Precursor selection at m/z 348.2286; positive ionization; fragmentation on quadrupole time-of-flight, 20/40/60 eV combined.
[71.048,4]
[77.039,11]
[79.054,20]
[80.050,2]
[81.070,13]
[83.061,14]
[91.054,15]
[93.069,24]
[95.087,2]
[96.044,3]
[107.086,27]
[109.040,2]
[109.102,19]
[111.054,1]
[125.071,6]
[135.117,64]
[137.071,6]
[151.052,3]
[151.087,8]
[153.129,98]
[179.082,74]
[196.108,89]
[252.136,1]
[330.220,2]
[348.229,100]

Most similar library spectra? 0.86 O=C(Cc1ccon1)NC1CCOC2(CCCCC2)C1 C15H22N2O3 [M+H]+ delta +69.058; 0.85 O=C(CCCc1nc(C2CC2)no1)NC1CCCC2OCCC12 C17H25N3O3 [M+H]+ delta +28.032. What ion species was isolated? [M+H]+. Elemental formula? C19H29N3O3. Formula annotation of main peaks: 196.108 C9H14N3O2+; 179.082 C9H11N2O2+; 153.129 C10H17O+; 135.117 C10H15+; 109.102 C8H13+; 107.086 C8H11+; 93.069 C7H9+; 79.054 C6H7+. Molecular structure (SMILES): o1nc(C2CC2)nc1CCCC(=O)NC1CCOC2(CCCCC2)C1.
